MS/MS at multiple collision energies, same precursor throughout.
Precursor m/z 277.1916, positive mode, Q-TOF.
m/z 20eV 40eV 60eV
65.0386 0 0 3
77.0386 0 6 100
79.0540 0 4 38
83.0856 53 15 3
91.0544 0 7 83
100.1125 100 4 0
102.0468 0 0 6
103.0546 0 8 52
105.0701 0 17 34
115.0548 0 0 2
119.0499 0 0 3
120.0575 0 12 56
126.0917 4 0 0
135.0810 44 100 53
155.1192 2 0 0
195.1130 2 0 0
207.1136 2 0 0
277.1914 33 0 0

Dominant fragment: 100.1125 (C6H14N+) at low energy, 77.0386 (C6H5+) at high energy.
1. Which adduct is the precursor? [M+H]+
2. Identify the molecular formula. C16H24N2O2
3. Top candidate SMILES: COc1cc(CNC(=O)NCC2CC2(C)C)ccc1C
4. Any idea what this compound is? 3-[(2,2-dimethylcyclopropyl)methyl]-1-[(3-methoxy-4-methylphenyl)methyl]urea
